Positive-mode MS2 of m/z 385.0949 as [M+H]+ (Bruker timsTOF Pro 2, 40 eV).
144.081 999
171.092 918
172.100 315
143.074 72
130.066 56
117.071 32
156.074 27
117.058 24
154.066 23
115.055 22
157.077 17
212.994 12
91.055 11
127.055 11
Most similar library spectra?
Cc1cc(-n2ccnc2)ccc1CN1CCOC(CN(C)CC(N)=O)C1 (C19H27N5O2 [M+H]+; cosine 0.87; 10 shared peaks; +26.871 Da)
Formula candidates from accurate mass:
C16H15F3N4O2S (+2.2 ppm), C15H20ClF3N2O2S (-2.6 ppm), C9H20Cl2F2N6O4 (-3.9 ppm), C13H16N6O6S (+6.3 ppm), C12H22Cl2N6O2S (-6.7 ppm); 182 CHNOPSFCl formulas within 10 ppm
What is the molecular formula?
C16H15F3N4O2S
Contained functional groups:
sulfonamide, benzene ring, indole, pyrazole, trifluoromethyl
Structure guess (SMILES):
c1ccc2cc3n(c2c1)CCN(S(=O)(=O)c1cn(C)nc1C(F)(F)F)C3
